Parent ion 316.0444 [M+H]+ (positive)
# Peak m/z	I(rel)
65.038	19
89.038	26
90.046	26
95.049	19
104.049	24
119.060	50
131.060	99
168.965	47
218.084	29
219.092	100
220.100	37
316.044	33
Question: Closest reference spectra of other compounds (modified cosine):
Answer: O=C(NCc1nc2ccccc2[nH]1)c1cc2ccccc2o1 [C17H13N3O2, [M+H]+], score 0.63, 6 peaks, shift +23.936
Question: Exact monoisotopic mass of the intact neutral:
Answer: 315.0371
Question: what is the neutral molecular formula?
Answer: C15H14BrN3
Question: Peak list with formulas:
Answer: 219.092 C15H11N2+, 131.060 C8H7N2+, 119.060 C7H7N2+
Question: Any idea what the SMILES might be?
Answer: Brc1ccc(CNCc2nc3ccccc3[nH]2)cc1
Question: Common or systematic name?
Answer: 1H-benzimidazol-2-yl-N-(4-bromobenzyl)methanamine
Question: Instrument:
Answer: Orbitrap ID-X, MSn scans merged into one pseudo-MS2
Question: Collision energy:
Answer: stepped or merged NCE 20/30/40/60
